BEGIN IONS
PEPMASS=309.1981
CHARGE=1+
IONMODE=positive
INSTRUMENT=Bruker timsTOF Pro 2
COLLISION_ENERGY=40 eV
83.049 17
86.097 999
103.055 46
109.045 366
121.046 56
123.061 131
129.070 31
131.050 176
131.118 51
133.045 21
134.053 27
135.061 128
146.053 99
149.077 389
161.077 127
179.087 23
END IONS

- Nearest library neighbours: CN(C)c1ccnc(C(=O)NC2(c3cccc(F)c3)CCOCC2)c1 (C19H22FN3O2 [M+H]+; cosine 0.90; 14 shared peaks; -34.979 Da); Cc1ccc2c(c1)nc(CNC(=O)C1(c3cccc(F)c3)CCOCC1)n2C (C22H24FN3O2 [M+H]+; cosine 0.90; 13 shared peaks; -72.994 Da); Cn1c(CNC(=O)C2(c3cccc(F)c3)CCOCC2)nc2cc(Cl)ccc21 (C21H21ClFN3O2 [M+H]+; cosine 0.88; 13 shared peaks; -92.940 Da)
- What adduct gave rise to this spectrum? [M+H]+
- Neutral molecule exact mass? 308.1900
- What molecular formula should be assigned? C17H25FN2O2
- What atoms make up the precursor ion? C17H26FN2O2+
- Annotation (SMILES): CCN(CC)CC(=O)NC1(c2cccc(F)c2)CCOCC1
